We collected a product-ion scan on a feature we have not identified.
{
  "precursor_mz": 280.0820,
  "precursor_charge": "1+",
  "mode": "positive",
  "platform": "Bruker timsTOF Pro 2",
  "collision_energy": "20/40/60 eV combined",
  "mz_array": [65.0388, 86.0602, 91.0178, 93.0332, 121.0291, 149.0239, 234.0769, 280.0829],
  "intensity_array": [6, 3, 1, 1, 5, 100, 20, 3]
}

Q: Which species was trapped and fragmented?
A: [M+H]+
Q: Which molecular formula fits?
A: C13H13NO6
Q: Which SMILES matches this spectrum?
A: O=C(NC1CCOC1C(=O)O)c1cccc2c1OCO2
Q: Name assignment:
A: rac-(2R,3S)-3-(1,3-dioxaindane-4-amido)oxolane-2-carboxylic acid
